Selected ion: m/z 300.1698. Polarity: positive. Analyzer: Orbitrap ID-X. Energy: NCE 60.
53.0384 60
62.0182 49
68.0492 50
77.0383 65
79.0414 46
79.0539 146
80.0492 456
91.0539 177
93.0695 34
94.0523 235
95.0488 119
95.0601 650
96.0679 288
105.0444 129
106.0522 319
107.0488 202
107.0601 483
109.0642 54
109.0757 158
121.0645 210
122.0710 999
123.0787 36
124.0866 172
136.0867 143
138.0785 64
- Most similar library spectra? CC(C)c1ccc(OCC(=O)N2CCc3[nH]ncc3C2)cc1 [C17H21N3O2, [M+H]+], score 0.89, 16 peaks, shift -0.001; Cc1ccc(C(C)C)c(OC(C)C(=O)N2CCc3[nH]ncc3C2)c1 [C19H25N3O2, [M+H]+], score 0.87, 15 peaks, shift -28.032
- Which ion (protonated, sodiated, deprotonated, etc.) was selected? [M+H]+
- Which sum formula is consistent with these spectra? C17H21N3O2
- Functional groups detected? amide; benzene ring; pyrazole
- SMILES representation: C1c2cn[nH]c2CCN1C(=O)COc1ccccc1C(C)C
